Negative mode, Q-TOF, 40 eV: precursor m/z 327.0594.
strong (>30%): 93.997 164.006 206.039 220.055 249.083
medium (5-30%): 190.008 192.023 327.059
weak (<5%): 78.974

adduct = [M-H]-
precursor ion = C12H15N4O3S2-
fragments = 249.083 C11H13N4OS-, 206.039 C9H8N3OS-, 164.006 C7H4N2OS-
formula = C12H16N4O3S2
groups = tertiary amine, sulfonamide, piperazine, thiophene, pyrimidine
smiles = CS(=O)(=O)N1CCN(Cc2nc3ccsc3c(=O)[nH]2)CC1
